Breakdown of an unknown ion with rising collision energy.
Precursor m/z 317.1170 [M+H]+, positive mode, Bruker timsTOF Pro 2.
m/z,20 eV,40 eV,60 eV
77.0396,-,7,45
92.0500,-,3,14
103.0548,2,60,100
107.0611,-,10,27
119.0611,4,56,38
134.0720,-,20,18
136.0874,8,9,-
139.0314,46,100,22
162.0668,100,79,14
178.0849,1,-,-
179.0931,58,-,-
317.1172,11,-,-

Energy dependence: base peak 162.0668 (C8H8N3O+) at low CE -> 103.0548 (C8H7+) at high CE.
What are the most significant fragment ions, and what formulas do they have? 179.0931 C8H11N4O+; 162.0668 C8H8N3O+; 139.0314 C8H8Cl+; 134.0720 C7H8N3+; 119.0611 C7H7N2+; 107.0611 C6H7N2+; 103.0548 C8H7+; 92.0500 C6H6N+. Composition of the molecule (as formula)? C16H17ClN4O. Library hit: N-[(1R)-1-(3-chlorophenyl)ethyl]-5H,6H,7H,8H-pyrido[3,4-b]pyrazine-6-carboxamide. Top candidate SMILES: C(C)(NC(=O)N1CCc2nccnc2C1)c1cccc(Cl)c1.
